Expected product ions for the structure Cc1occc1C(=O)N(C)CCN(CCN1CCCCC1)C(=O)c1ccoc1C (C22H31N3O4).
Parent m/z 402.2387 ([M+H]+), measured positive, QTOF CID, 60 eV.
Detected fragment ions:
{"msms": [[109.029, 981], [112.112, 57], [166.087, 1000]]}
CCS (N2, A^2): 187.2
